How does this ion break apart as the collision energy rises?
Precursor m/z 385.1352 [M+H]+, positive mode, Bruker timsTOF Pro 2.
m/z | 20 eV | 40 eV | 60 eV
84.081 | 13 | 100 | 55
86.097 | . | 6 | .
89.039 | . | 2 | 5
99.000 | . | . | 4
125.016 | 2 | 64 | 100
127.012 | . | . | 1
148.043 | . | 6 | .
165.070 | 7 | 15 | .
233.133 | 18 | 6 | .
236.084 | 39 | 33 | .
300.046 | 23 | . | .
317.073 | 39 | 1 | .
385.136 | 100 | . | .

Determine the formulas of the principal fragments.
317.073 C13H18ClN2O3S+, 300.046 C13H15ClNO3S+, 236.084 C13H15ClNO+, 84.081 C5H10N+
Molecular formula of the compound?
C18H25ClN2O3S
Compound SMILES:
O=C(Cc1ccccc1Cl)N1CCCC(S(=O)(=O)NC2CCCC2)C1
